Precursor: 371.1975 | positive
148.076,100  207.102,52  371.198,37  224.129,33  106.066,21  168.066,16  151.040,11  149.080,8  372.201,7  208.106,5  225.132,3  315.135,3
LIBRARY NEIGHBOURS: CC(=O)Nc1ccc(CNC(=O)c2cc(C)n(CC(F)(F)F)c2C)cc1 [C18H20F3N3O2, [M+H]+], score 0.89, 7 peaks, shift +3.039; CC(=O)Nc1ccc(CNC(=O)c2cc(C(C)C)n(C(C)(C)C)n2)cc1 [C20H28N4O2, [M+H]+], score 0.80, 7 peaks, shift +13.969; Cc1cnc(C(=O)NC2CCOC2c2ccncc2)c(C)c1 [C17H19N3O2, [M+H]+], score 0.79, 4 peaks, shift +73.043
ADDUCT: [M+H]+
CANDIDATE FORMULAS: C21H26N2O4 (+2.6 ppm), C19H31FN2S2 (-2.8 ppm), C13H30N4O6S (+4.4 ppm), C16H26F4N2O3 (+6.1 ppm); 59 CHNOPSFCl formulas within 10 ppm
FORMULA: C21H26N2O4
FRAGMENTS: 224.129 C12H18NO3+; 207.102 C12H15O3+; 168.066 C8H10NO3+; 151.040 C8H7O3+; 148.076 C9H10NO+; 106.066 C7H8N+
RDBE: 10
SMILES: COc1ccc(C(=O)NCc2ccc(NC(C)=O)cc2)c(OCC(C)C)c1
INSTRUMENT: Bruker timsTOF Pro 2
COLLISION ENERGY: 20 eV
CCS: 201.1
